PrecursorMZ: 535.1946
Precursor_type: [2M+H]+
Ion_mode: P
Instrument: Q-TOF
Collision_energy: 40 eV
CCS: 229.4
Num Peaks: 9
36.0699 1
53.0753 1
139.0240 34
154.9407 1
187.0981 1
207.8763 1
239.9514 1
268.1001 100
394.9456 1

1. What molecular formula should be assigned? C13H17NO3S
2. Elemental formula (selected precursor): C26H35N2O6S2+
3. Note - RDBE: 6
